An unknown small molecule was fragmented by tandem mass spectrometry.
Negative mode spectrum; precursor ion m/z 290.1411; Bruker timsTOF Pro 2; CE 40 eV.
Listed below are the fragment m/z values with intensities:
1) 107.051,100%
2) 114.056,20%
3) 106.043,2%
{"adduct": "[M-H]-", "neutral_mass": "291.1471", "precursor_ion": "C16H20NO4-", "fragments": "114.056 C5H8NO2-, 107.051 C7H7O-", "formula": "C16H21NO4", "rdbe": "7", "groups": "carboxylic acid; amide; benzene ring; pyrrolidine", "smiles": "Cc1ccccc1OCCCC(=O)N1CCC(C(=O)O)C1"}
